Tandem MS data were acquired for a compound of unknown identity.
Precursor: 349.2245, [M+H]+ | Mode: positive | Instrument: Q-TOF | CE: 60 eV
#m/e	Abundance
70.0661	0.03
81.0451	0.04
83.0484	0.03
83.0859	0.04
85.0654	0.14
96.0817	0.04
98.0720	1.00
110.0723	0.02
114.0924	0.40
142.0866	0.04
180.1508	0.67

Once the [M+H]+ adduct is accounted for, M = 349.2245 - 1.0073 = 348.2172 Da.
20 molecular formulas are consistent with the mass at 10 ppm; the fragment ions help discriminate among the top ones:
C15H29FN4O4 -0.2 ppm, 100%
C11H28N10OS +1.1 ppm, 100%
C16H33N2O4P -1.6 ppm, 100%
C18H28N4O3 +3.1 ppm, 100%
C13H29ClN8O +5.6 ppm, 100%
Fragment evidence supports C18H28N4O3 and C15H29FN4O4 equally; accepted formula C18H28N4O3 at +3.1 ppm with RDBE 7.
Breaking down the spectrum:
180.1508 C10H18N3+, loss of C8H11NO3
142.0866 C7H12NO2+, loss of C11H17N3O
114.0924 C6H12NO+, loss of C12H17N3O2
98.0720 C4H8N3+, loss of C14H21NO3
96.0817 C6H10N+, loss of C12H19N3O3
85.0654 C5H9O+, loss of C13H20N4O2
81.0451 C4H5N2+, loss of C14H24N2O3
Pretty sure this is N-(3-cyclohexyl-1-methyl-1H-pyrazol-5-yl)-2-(3-hydroxy-2-oxoazepan-1-yl)acetamide, C18H28N4O3, SMILES O=C(CN1CCCCC(O)C1=O)Nc1cc(C2CCCCC2)nn1C.
